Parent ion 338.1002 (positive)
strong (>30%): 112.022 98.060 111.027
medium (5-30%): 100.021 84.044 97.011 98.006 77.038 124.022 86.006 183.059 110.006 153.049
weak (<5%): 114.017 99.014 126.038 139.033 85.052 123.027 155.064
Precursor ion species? [M+H]+. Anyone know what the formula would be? C15H19N3O2S2. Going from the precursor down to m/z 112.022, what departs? C10H14N2O2S. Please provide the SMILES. O=C(CN1CCOC(c2nccs2)C1)NCCc1cccs1. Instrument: Bruker timsTOF Pro 2. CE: 60 eV. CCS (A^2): 175.6.
